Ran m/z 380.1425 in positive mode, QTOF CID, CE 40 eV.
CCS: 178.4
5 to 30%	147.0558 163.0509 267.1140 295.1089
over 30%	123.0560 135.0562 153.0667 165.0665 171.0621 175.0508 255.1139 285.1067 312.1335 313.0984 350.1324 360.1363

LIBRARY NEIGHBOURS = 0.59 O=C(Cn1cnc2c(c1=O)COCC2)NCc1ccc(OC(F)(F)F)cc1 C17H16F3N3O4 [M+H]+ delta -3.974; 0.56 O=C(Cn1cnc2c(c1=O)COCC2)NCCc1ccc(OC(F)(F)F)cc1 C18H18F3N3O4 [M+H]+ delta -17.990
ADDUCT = [M+H]+
NEUTRAL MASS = 379.1344
FORMULA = C18H19F2N3O4
NEUTRAL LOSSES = FH (hydrogen fluoride) to 360.1363; CH2O (formaldehyde) to 350.1324
SMILES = O=C(Cn1cnc2c(c1=O)COCC2)NCCc1ccc(OC(F)F)cc1
